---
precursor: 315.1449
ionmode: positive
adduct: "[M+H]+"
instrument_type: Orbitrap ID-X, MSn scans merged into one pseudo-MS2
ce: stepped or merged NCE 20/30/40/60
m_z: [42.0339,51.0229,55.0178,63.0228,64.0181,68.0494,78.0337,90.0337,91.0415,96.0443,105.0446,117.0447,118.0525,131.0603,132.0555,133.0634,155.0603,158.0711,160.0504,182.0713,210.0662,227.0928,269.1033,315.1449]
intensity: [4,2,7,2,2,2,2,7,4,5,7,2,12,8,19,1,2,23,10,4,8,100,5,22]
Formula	C16H18N4O3
Groups	ester; benzene ring; imidazole; pyrazole
Smiles	O=C(CCc1c(C)[nH]n(-c2nc3ccccc3[nH]2)c1=O)OCC
